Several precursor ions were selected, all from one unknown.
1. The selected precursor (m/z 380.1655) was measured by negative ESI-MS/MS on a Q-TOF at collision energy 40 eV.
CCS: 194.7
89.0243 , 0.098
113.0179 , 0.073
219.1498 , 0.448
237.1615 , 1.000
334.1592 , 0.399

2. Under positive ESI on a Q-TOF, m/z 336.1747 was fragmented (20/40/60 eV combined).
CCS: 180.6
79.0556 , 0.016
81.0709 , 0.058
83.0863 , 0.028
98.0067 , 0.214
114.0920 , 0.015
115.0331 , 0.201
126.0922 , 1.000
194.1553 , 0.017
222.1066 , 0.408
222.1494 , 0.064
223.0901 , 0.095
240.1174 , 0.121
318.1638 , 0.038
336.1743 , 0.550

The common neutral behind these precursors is 335.1673 from 380.1655 as [M+HCOO]-; 335.1674 from 336.1747 as [M+H]+.
1. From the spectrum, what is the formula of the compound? C17H25N3O2S
2. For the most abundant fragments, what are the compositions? from the [M+HCOO]- precursor, 334.1592 C17H24N3O2S-; 237.1615 C13H21N2O2-; 219.1498 C13H19N2O-; 113.0179 C4H5N2S-
3. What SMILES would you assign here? O=C(NCc1cscn1)C1CCC(NC(=O)C2CCCC2)CC1
